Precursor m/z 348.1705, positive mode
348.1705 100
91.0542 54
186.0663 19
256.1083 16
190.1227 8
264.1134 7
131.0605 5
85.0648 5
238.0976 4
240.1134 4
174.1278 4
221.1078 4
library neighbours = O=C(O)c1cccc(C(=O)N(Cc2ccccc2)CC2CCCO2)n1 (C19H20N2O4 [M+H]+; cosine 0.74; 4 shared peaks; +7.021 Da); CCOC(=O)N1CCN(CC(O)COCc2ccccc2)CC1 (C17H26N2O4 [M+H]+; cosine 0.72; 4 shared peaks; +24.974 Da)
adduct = [M+H]+
formula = C21H21N3O2
diagnostic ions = 91.0542 = benzyl/tropylium
groups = amide, benzene ring, pyridine
smiles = O=C(c1nccc2cccnc12)N(Cc1ccccc1)CC1CCCO1
instrument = Orbitrap ID-X
collision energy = 20% (normalized)
